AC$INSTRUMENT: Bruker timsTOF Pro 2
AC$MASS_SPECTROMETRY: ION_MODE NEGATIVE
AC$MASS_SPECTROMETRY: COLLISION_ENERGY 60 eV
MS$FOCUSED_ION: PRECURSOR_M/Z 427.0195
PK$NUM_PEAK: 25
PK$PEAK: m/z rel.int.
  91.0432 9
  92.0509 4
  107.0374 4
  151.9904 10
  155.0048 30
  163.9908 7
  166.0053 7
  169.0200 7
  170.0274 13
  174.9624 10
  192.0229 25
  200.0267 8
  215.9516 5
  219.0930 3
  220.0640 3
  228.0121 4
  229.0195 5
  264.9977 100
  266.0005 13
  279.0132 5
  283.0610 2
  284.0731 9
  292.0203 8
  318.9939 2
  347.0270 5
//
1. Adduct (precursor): [M-H]-
2. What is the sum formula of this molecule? C17H17ClN2O5S2
3. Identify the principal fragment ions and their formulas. 229.0195 C9H10ClN2OS-; 192.0229 C10H7ClNO-; 174.9624 C6H4ClO2S-; 170.0274 C7H8NO2S-; 166.0053 C8H5ClNO-; 163.9908 C8H3ClNO-; 151.9904 C7H3ClNO-; 91.0432 C6H5N-
4. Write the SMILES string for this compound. CS(=O)(=O)c1ccc(NS(=O)(=O)c2ccc(Cl)c(C(=O)N3CCC3)c2)cc1
